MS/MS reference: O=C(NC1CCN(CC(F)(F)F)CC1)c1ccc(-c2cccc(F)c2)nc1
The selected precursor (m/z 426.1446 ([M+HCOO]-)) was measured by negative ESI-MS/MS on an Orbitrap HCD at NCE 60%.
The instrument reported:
strong (>30%): 172.057 [C11H7FN-]
medium (5-30%): 44.998
weak (<5%): 216.046 41.998 [CNO-]
